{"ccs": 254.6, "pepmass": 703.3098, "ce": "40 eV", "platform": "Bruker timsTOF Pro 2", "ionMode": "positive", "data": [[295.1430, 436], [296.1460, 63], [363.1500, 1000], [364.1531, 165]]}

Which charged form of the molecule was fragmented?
[2M+Na]+
Mass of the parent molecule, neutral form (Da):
340.1598
MolecularFormula:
C17H22F2N2O3
Structure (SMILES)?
O=C(NCC1Cc2ccccc2CO1)NC1CCC(OC(F)F)C1
